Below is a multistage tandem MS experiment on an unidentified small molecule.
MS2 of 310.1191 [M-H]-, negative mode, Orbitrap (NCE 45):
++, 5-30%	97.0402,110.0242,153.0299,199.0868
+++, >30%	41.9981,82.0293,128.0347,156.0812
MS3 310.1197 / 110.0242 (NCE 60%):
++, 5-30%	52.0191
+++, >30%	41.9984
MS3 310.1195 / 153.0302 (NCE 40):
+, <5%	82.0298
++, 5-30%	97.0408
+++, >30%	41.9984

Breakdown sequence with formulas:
C17H16N3O3-, minus C12H12N2O gives C5H4NO2-
C17H16N3O3-, minus C11H11N gives C6H5N2O3-
Q: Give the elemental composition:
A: C17H17N3O3
Q: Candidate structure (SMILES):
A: Cc1ccc2nc(C)cc(C(=O)NC3CCC(=O)NC3=O)c2c1
